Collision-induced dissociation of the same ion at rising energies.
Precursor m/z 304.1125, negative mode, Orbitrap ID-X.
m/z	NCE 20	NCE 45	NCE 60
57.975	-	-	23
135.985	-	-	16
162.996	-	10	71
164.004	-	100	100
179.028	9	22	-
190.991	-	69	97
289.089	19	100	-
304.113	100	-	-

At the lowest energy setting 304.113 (C15H18N3O2S-) is the base peak; at the highest, 164.004 (C7H4N2OS-) is.
adduct: [M-H]-
fragments: 289.089 C14H15N3O2S-, 190.991 C8H3N2O2S-, 179.028 C8H7N2OS-, 164.004 C7H4N2OS-, 162.996 C7H3N2OS-
formula: C15H19N3O2S
smiles: N1CCC(CC(=O)Nc2nc3ccc(OC)cc3s2)CC1
name: N-(6-methoxy-1,3-benzothiazol-2-yl)-2-(piperidin-4-yl)acetamide
